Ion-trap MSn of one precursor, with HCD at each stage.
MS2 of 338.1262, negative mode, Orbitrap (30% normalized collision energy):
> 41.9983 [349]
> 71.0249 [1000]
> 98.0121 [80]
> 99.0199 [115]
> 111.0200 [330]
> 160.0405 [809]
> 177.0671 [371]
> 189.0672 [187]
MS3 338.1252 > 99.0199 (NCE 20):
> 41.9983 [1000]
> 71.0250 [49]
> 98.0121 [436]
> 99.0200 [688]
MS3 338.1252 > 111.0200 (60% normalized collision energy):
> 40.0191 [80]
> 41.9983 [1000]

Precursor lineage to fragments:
C17H16N5O3- -(C14H13N3O)-> C3H3N2O2-
C17H16N5O3- -(C13H13N3O)-> C4H3N2O2-
adduct: [M-H]-
formula: C17H17N5O3
smiles: Cn1cccc1-c1noc(CNC(=O)CNC(=O)c2ccccc2)n1
